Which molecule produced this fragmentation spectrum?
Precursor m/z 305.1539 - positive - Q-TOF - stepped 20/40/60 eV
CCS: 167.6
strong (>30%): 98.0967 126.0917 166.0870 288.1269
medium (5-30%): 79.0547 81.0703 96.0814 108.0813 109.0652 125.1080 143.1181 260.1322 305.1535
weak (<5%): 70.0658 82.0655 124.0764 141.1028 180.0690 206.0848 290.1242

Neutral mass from [M+H]+: 305.1539 - 1.0073 = 304.1466 Da.
Mass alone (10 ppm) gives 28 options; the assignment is C13H24N2O4S, error +3.1 ppm, RDBE 3.
Fragment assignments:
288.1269 C13H22NO4S+, loss of ammonia (H3N)
166.0870 C9H12NO2+, loss of C4H13NO2S
126.0917 C7H12NO+, loss of C6H13NO3S
125.1080 C7H13N2+, loss of C6H12O4S
98.0967 C6H12N+, loss of C7H13NO4S
Q: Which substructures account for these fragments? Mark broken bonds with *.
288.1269 *C(=O)C1CCC(C)N(C(=O)CS(=O)(=O)CC(C)C)C1
166.0870 *CC(=O)N1CC(C(*)=O)CCC1C
98.0967 *C1CCC(C)N(*)C1
Annotation: S(=O)(=O)(CC(=O)N1CC(C(N)=O)CCC1C)CC(C)C, C13H24N2O4S
